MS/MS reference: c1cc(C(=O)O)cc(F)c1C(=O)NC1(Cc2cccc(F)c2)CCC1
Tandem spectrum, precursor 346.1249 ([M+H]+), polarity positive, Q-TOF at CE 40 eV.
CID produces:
83.0300:45 97.0456:50 109.0454:767 123.0248:33 123.0608:21 135.0608:52 141.0349:24 163.0922:42 167.0145:999 184.0408:452
